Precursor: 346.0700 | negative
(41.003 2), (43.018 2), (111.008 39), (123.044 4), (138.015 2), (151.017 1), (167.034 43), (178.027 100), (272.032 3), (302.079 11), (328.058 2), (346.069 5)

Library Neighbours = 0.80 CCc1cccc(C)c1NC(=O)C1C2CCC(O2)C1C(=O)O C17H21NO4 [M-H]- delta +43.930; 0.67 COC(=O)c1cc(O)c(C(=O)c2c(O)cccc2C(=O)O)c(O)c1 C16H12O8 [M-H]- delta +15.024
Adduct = [M-H]-
Neutral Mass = 347.0781
Formula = C15H13F4NO4
Fragments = 302.079 C14H12F4NO2-; 272.032 C15H5F3NO-; 123.044 C7H7O2-; 111.008 C5H3O3-
Rdbe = 8
Smiles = C1CC2OC1C(C(=O)O)C2C(=O)Nc1ccc(F)c(C(F)(F)F)c1
Instrument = Orbitrap ID-X
Collision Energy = stepped or merged NCE 20/30/60
